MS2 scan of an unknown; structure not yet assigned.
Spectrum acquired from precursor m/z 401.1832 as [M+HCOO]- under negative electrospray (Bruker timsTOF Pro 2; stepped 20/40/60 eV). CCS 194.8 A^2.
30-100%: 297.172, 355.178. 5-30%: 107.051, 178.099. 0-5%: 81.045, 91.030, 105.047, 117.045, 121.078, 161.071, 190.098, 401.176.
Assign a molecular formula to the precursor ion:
C20H25N4O5-
What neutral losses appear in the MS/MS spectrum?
CH2O2 (formic acid from the adduct) to 355.178
Formula:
C19H24N4O3
From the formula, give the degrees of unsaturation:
10
Present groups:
amide; lactam; benzene ring; pyrazole
Connectivity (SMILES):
Cc1ccc(OCC(=O)NCC2CC(=O)N(C)C2c2cnn(C)c2)cc1
Name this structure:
N-{[(2R,3S)-1-methyl-2-(1-methyl-1H-pyrazol-4-yl)-5-oxopyrrolidin-3-yl]methyl}-2-(4-methylphenoxy)acetamide
